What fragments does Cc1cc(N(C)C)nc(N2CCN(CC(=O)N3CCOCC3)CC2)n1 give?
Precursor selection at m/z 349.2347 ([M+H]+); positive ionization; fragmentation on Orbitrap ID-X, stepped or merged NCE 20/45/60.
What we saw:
TALL (over 30%): 179.1289, 349.2343
MEDIUM (5 to 30%): 153.1131, 205.1445, 234.1711
SHORT (up to 5%): 82.0648, 100.0753, 154.0971
